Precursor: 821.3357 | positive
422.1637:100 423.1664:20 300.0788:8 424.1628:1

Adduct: [2M+Na]+
Formula: C20H25N5O2S
Instrument: Bruker timsTOF Pro 2
Collision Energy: 20/40/60 eV combined
Ccs: 274.8
